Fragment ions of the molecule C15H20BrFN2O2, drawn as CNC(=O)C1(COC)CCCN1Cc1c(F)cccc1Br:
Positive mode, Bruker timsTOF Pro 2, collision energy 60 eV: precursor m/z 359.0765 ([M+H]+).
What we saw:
| m/z | rel. int. |
|---|---|
| 186.9558 | 999 |
| 108.0373 | 188 |
| 107.0295 | 64 |
